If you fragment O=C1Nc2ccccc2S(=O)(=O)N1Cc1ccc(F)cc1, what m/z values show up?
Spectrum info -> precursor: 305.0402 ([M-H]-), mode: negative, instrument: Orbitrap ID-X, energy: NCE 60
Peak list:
41.9980	19	CNO-
63.9619	5	O2S-
64.9697	15	HO2S-
92.0500	23	C6H6N-
95.0298	2	C6H4F-
118.0293	9	C7H4NO-
120.0449	100	C7H6NO-
132.0323	28	C7H4N2O-
153.9961	5	C6H4NO2S-
184.0066	3	C7H6NO3S-
